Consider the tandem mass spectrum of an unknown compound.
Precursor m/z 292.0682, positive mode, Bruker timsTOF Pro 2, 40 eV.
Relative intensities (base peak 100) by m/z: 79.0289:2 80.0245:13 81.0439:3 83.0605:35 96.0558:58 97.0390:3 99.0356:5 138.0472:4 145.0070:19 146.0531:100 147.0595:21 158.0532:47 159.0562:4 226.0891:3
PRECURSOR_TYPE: [M+H]+. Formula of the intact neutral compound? C9H11F2N5O2S. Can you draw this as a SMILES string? Cn1cc(S(=O)(=O)Nc2ccn(CC(F)F)n2)cn1.
